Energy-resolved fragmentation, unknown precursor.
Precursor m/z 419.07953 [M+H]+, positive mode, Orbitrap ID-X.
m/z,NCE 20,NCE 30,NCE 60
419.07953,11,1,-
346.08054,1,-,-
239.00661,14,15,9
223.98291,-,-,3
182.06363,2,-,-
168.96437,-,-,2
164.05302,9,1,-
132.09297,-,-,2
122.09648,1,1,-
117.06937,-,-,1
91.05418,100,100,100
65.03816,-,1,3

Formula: C20H23BrN2OS
Smiles: CN(Cc1ccccc1)C(=S)NC(=O)c1ccc(C(C)(C)C)c(Br)c1
